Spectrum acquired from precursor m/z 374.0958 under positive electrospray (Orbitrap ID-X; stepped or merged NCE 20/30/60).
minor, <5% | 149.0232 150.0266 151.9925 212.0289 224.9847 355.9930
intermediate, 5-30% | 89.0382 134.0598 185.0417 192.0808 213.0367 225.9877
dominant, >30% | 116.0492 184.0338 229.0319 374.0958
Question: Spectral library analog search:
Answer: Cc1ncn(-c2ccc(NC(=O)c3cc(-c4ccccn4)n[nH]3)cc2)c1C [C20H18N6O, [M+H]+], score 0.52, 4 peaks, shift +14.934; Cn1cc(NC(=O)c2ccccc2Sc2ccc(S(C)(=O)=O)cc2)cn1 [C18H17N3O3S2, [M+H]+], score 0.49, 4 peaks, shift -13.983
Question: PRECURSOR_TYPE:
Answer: [M+H]+
Question: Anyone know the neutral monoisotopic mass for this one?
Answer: 373.0885
Question: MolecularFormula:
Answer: C21H15N3O2S
Question: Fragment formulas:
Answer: 229.0319 C13H9O2S+, 192.0808 C14H10N+, 116.0492 C8H6N+
Question: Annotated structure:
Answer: N#Cc1ccccc1CN1N=C(c2ccccc2)c2ccccc2S1(=O)=O
